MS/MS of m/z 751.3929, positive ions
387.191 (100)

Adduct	[2M+Na]+
Formula	C20H24N6O
Rdbe	12
Instrument	Bruker timsTOF Pro 2
Collision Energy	20 eV
Ccs	271.2
